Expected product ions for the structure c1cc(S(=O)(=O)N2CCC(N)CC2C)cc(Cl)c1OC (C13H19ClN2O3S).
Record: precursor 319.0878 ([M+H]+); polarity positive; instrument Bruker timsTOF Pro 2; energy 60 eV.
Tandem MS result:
Product m/z	Rel. Int. (%)
74.0157	4
75.0235	12
77.0392	44
79.0184	6
82.0654	4
96.0811	4
97.9922	6
107.0135	11
111.0001	69
113.0162	8
125.9876	100
139.0064	4
141.0109	14
157.0061	13
